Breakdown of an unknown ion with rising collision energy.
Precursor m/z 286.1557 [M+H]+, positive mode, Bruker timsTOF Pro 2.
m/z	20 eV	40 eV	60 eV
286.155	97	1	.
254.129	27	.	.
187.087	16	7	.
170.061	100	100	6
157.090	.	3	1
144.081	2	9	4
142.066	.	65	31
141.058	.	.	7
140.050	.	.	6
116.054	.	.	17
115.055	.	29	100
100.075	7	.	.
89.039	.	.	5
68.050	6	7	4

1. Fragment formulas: 254.129 C15H16N3O+; 187.087 C11H11N2O+; 170.061 C11H8NO+; 142.066 C10H8N+
2. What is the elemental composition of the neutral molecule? C16H19N3O2
3. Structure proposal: n1c(C)ccc2cc(C(=O)NC3CNCC3OC)ccc12
